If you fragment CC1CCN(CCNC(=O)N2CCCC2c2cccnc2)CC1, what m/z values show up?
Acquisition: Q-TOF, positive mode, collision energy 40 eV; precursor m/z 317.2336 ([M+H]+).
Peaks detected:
Strong [>30%]: 132.0815,169.1340,218.1292 | Medium [5-30%]: 87.0554,99.0559,117.0576,126.1282,130.0657,175.0868 | Weak [<5%]: 84.0810,115.0549,118.0649,119.0733,149.1079
CCS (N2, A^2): 175.8
